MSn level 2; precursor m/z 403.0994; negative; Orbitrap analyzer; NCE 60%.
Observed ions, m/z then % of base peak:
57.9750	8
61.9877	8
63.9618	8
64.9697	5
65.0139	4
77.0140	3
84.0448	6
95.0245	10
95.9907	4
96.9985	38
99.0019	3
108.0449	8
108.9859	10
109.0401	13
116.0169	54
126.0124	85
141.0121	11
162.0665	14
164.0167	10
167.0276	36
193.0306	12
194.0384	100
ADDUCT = [M-H]-
NEUTRAL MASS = 404.1074
PRECURSOR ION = C19H20ClN4O2S-
FRAGMENTS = 194.0384 C10H9ClNO-; 167.0276 C9H8ClO-; 108.9859 C4HN2S-; 96.9985 C4H3NS-; 84.0448 C4H6NO-
FORMULA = C19H21ClN4O2S
RDBE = 11
GROUPS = amide, thioether, benzene ring, aryl chloride
SMILES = O=C(CCCSc1ccc(NC(=O)C2CC2)nn1)NCc1ccccc1Cl
